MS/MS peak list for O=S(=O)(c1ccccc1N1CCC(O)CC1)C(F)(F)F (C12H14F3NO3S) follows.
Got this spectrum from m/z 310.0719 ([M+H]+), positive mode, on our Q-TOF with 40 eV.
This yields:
67.0548 (rel. 2) [C5H7+]
77.0387 (rel. 4) [C6H5+]
93.0573 (rel. 20) [C6H7N+]
104.0496 (rel. 25) [C7H6N+]
105.0573 (rel. 32) [C7H7N+]
106.0653 (rel. 100) [C7H8N+]
117.0572 (rel. 3) [C8H7N+]
118.0651 (rel. 4) [C8H8N+]
119.0730 (rel. 4) [C8H9N+]
130.0654 (rel. 14) [C9H8N+]
132.0810 (rel. 9) [C9H10N+]
144.0810 (rel. 22) [C10H10N+]
148.0761 (rel. 5) [C9H10NO+]
158.0968 (rel. 28) [C11H12N+]
159.1038 (rel. 26)
177.1146 (rel. 2) [C11H15NO+]
238.0147 (rel. 35) [C8H7F3NO2S+]
240.0112 (rel. 2) [C10H7FNO3S+]
292.0610 (rel. 3) [C12H13F3NO2S+]
310.0707 (rel. 4) [C12H15F3NO3S+]
